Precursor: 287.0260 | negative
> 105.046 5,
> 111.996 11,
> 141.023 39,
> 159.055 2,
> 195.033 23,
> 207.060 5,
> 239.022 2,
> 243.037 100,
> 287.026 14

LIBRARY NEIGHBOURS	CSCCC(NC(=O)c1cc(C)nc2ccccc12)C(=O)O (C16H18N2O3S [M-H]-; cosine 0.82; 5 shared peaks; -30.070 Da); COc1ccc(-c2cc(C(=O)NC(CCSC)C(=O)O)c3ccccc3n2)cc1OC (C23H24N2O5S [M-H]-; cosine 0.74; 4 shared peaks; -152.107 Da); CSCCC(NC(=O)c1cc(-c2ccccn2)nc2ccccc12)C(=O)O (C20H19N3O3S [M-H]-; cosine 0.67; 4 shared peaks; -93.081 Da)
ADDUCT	[M-H]-
CANDIDATE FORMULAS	C11H13ClN2O3S (-0.9 ppm), C7H6F2N8OS (-7.1 ppm), C8H12F3N2O2PS (+8.2 ppm), C17H8N2OS (-8.5 ppm), C9H6F2N4O5 (+9.2 ppm); 61 CHNOPSFCl formulas within 10 ppm
FORMULA	C11H13ClN2O3S
SMILES	CSCCC(NC(=O)c1cc(Cl)ccn1)C(=O)O
INSTRUMENT	Bruker timsTOF Pro 2
COLLISION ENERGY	20 eV
CCS	170.5
